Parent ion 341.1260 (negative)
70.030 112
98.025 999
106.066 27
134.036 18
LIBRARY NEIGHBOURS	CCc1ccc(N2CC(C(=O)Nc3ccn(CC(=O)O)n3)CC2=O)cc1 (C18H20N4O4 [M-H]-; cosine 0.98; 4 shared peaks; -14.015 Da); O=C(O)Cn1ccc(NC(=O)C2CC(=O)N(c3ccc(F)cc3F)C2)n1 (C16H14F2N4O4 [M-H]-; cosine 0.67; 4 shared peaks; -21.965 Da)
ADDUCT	[M-H]-
FORMULA	C17H18N4O4
FRAGMENTS	98.025 C4H4NO2-, 70.030 C3H4NO-
SMILES	Cc1ccc(N2CC(C(=O)Nc3ccn(CC(=O)O)n3)CC2=O)cc1
INSTRUMENT	Bruker timsTOF Pro 2
COLLISION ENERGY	60 eV
CCS	183.5
